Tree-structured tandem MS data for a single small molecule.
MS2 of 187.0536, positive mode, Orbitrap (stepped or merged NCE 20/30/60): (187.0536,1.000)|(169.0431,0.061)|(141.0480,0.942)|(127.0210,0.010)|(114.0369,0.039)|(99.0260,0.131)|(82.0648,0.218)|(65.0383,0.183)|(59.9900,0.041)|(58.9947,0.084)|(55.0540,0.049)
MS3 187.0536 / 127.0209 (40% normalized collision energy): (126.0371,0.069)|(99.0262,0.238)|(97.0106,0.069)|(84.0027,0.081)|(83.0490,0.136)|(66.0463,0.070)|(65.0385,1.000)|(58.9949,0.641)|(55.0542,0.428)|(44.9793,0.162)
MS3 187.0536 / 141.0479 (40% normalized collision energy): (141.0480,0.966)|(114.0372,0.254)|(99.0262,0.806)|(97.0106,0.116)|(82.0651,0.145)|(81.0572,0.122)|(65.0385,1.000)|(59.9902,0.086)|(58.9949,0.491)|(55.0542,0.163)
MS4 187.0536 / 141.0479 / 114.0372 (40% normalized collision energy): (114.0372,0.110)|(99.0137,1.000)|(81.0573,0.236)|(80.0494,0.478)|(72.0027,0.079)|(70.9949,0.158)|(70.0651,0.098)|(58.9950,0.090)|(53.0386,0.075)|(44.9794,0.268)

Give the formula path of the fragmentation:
C7H11N2O2S+, minus CH4N2O gives C6H7OS+
C7H11N2O2S+, minus CH2O2 gives C6H9N2S+, minus CHN gives C5H8NS+
Which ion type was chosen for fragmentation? [M+H]+. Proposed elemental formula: C7H10N2O2S. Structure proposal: OC(=O)c1nc(N)sc1C(C)C.
